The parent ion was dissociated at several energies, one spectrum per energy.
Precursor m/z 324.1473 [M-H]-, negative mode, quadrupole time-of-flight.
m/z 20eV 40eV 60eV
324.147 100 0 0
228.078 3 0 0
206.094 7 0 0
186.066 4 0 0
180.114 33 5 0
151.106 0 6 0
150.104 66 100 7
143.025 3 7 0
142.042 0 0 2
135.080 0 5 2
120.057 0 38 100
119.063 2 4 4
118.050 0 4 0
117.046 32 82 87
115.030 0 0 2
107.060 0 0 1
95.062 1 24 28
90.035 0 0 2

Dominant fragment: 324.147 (C17H18N5O2-) at low energy, 120.057 (C6H6N3-) at high energy.
FORMULA: C17H19N5O2
SMILES: Cc1n[nH]c(C)c1C1COCCN1C(=O)Nc1ccc(C#N)cc1
